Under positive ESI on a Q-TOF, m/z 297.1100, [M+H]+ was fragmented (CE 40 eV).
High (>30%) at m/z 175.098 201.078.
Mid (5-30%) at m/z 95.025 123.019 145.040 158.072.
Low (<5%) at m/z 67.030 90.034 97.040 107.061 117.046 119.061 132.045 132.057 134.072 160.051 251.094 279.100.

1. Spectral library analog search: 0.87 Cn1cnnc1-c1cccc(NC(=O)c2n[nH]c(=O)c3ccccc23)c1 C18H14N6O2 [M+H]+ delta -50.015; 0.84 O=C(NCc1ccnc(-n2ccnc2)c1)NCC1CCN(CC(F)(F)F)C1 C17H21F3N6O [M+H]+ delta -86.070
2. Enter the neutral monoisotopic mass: 296.1022
3. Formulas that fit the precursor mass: C14H12N6O2 (+1.9 ppm), C6H16F4N6OS (-5.1 ppm), C8H14F2N6O4 (-5.9 ppm), C16H18F2OS (-6.5 ppm); 43 CHNOPSFCl formulas within 10 ppm
4. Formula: C14H12N6O2
5. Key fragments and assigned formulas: 201.078 C10H9N4O+, 175.098 C9H11N4+, 123.019 C5H3N2O2+
6. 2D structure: Cc1nc(-c2cccc(NC(=O)c3ccc(=O)[nH]n3)c2)n[nH]1
